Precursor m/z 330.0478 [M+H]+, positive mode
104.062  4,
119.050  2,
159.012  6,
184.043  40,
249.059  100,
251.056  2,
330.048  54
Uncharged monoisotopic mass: 329.0401. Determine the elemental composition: C13H13ClFN3O2S. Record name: (4-{[(5-chloro-3-fluoropyridin-2-yl)amino]methyl}phenyl)methanesulfonamide. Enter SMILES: NS(=O)(=O)Cc1ccc(CNc2ncc(Cl)cc2F)cc1. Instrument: Bruker timsTOF Pro 2. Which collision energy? 20 eV. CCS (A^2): 164.7.
